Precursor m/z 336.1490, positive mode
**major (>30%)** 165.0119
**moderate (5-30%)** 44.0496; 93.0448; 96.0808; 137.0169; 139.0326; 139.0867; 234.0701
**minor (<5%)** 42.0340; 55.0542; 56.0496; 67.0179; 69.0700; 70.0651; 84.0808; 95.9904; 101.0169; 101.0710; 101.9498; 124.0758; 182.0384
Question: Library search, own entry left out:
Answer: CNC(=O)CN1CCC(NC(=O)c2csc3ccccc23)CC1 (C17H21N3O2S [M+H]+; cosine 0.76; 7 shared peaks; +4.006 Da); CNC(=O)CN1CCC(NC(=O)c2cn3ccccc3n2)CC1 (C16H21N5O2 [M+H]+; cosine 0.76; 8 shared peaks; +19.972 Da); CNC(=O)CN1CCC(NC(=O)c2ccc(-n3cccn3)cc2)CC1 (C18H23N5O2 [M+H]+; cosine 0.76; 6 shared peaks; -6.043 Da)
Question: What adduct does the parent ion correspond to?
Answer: [M+H]+
Question: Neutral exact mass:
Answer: 335.1416
Question: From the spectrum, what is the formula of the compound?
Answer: C15H21N5O2S
Question: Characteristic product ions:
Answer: 84.0808 = tetrahydropyridinium (piperidine type)
Question: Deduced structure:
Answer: O=C(CN1CCC(NC(=O)c2sc3nccn3c2C)CC1)NC
Question: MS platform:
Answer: Orbitrap ID-X
Question: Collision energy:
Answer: 60% (normalized)
